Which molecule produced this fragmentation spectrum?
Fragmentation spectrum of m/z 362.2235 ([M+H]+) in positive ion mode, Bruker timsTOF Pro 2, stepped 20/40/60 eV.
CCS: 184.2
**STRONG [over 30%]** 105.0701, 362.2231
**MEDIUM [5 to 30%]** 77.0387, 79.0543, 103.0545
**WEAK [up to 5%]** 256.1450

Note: [M+H]+ assumed; M = 362.2235 - 1.0073 = 361.2162 Da.
Candidate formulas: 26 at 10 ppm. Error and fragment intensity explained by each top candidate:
C20H28FN3O2 -0.9 ppm, 100%
C23H27N3O +2.2 ppm, 100%
C18H27F4N3 +5.8 ppm, 100%
C16H24FN9 +6.5 ppm, 100%
Tie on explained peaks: C23H27N3O vs C18H27F4N3. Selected C23H27N3O at +2.2 ppm, RDBE 12.
Explained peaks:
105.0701 C8H9+, loss of C15H19N3O
103.0545 C8H7+, loss of C15H21N3O
79.0543 C6H7+, loss of C17H21N3O
77.0387 C6H5+, loss of C17H23N3O; phenyl
Possible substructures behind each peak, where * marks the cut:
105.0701 *Cc1ccccc1C
103.0545 *Cc1ccccc1C
What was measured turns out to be Cc1ccccc1CN1CCCN(C(=O)CCc2ccc(C#N)cc2)CC1, i.e. C23H27N3O.
